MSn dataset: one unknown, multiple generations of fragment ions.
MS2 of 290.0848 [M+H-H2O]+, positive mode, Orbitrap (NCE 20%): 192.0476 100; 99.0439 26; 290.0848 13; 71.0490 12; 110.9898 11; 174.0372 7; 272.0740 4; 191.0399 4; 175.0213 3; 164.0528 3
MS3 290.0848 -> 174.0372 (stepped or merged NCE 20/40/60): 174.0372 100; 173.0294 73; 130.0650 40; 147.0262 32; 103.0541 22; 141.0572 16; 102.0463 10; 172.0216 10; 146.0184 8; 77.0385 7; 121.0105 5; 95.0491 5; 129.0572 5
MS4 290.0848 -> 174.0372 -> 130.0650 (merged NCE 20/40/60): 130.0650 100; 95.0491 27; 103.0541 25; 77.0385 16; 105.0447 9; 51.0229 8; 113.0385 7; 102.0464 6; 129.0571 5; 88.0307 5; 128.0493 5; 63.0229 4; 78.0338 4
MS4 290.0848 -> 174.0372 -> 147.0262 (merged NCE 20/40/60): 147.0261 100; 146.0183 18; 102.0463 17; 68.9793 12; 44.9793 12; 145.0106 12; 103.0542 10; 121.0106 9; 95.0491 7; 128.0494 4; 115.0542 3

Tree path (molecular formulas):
C15H16NO3S+ -(C5H8O3)-> C10H8NS+ -(CS)-> C9H8N+
C15H16NO3S+ -(C5H8O3)-> C10H8NS+ -(CHN)-> C9H7S+
Q: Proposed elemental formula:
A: C15H17NO4S
Q: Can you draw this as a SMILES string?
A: O=C(NCC(O)c1ccc(-c2cccs2)o1)C1CCOC1
